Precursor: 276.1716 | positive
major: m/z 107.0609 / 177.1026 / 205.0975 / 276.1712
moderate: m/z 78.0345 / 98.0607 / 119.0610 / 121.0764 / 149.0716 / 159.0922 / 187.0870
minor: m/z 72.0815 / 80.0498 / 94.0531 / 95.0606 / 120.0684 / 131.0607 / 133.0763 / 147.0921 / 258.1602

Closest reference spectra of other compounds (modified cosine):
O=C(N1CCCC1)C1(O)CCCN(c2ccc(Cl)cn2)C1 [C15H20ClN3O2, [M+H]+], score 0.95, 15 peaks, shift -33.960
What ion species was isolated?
[M+H]+
Monoisotopic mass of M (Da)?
275.1634
Candidate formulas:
C15H21N3O2 (+3.4 ppm), C10H22ClN7 (+6.5 ppm), C8H18FN9O (+9.0 ppm); 10 CHNOPSFCl formulas within 10 ppm
Determine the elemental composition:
C15H21N3O2
Can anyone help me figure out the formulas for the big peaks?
205.0975 C11H13N2O2+; 187.0870 C11H11N2O+; 177.1026 C10H13N2O+; 159.0922 C10H11N2+; 149.0716 C8H9N2O+; 121.0764 C7H9N2+; 107.0609 C6H7N2+; 78.0345 C5H4N+
Can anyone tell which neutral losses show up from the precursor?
C4H9N (pyrrolidine) to 205.0975
Index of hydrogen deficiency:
7
Report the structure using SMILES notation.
O=C(N1CCCC1)C1(O)CCCN(c2ccccn2)C1
Which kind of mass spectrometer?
Bruker timsTOF Pro 2
Energy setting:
stepped 20/40/60 eV
Collision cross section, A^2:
161.8
